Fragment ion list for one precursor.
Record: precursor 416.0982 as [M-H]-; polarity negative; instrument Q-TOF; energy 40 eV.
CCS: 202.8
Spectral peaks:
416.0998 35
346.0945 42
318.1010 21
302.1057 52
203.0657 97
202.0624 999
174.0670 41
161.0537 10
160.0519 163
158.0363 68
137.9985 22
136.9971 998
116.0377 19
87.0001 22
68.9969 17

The [M-H]- assignment implies a neutral mass of 416.0982 + 1.0073 = 417.1055 Da.
formula_candidates=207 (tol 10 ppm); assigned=C19H14F3N5O3; error=+1.4 ppm; rdbe=14
How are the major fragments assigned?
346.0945 C18H12N5O3-, loss of CHF3
202.0624 C10H8N3O2-, loss of C9H5F3N2O
174.0670 C9H8N3O-, loss of C10H5F3N2O2
160.0519 C8H6N3O-, loss of C11H7F3N2O2
158.0363 C8H4N3O-, loss of C11H9F3N2O2
136.9971 C3F3N2O-, loss of C16H13N3O2
In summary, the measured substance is Cc1ccc(-c2n[nH]c(NC(=O)c3cccc(-c4noc(C(F)(F)F)n4)c3)c2C)o1, of composition C19H14F3N5O3.
